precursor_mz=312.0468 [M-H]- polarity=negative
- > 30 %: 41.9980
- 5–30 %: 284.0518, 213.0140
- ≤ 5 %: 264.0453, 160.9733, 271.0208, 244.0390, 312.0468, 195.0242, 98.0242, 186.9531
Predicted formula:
C12H9F6NO2
Q: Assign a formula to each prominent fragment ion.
284.0518 C11H8F6NO-; 264.0453 C11H7F5NO-; 213.0140 C8H3F6-; 41.9980 CNO-
Do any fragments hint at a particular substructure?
41.9980 = cyanate
Which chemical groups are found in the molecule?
carbamate; benzene ring; trifluoromethyl
Enter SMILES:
FC(F)(F)c1cc(C2OC(=O)NC2C)cc(C(F)(F)F)c1
Instrument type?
Orbitrap ID-X
Energy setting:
NCE 30
